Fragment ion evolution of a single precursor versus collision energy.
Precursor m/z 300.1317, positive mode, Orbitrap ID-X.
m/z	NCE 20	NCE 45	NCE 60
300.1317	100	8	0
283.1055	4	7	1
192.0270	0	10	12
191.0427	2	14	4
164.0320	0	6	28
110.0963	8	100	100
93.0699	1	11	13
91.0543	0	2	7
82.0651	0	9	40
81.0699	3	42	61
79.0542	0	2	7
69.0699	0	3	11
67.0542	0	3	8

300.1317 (C14H17F3N3O+) dominates at low energy and 110.0963 (C7H12N+) at high energy.
Question: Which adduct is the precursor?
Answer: [M+H]+
Question: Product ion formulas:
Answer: 191.0427 C7H6F3N2O+; 110.0963 C7H12N+; 93.0699 C7H9+; 82.0651 C5H8N+; 81.0699 C6H9+; 69.0699 C5H9+
Question: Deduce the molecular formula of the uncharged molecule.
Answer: C14H16F3N3O
Question: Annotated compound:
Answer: N-{octahydrocyclopenta[b]pyrrol-3a-yl}-4-(trifluoromethyl)pyridine-2-carboxamide
Question: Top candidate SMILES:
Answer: O=C(NC12CCCC1NCC2)c1cc(C(F)(F)F)ccn1
